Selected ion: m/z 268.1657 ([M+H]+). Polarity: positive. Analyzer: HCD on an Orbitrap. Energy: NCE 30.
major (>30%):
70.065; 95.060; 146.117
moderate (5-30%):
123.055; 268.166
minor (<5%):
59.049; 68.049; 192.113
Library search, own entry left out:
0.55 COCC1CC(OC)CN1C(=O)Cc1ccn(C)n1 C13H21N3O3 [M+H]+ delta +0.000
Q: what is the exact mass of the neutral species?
267.1583
Which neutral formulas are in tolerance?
C13H21N3O3 (+0.5 ppm), C11H23F2N3S (+1.3 ppm), C8H22ClN7O (+3.7 ppm), C10H22FN3O4 (-3.8 ppm), C7H22N7O2P (+4.4 ppm)
Formula:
C13H21N3O3
Characteristic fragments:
70.065 = pyrrolinium (proline/pyrrolidine immonium)
Please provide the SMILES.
COCCOC1CCN(C(=O)Cc2cnn(C)c2)C1
